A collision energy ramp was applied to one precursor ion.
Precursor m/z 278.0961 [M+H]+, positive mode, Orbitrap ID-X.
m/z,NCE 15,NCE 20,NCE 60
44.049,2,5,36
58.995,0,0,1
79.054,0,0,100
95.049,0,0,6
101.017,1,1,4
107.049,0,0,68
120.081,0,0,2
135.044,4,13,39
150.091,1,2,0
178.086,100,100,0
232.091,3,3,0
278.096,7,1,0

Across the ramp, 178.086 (C10H12NO2+) is the base peak at the low end and 79.054 (C6H7+) at the high end.
fragments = 178.086 C10H12NO2+; 135.044 C8H7O2+; 107.049 C7H7O+; 79.054 C6H7+; 44.049 C2H6N+
formula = C13H15N3O2S
smiles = C(C(=O)O)(c1ccccc1)N(C)Cc1nnc(C)s1
